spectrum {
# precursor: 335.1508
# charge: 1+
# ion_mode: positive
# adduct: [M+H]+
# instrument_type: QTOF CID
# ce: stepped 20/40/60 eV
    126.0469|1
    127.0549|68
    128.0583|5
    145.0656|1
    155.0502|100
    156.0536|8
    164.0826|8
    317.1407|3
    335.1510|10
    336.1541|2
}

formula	C19H18N4O2
smiles	Cn1cc(N2CCC(NC(=O)c3ccc4ccccc4c3)C2=O)cn1
